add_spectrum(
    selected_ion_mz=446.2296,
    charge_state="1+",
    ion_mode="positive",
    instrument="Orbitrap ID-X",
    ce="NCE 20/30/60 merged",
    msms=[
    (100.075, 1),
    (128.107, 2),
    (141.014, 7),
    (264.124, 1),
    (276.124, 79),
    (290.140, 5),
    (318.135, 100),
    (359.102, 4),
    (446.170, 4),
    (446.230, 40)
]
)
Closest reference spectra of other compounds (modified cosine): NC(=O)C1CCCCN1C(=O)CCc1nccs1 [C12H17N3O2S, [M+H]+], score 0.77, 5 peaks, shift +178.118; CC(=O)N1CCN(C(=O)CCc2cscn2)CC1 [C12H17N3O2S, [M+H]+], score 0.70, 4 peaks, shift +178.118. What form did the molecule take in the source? [M+H]+. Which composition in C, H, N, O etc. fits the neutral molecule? C24H27N7O2. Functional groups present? amide, benzene ring, piperidine, pyrazole. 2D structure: Cc1ccc(C)c(-c2cc3c4nnc(CCC(=O)N5CCC(C(N)=O)CC5)n4ccn3n2)c1.
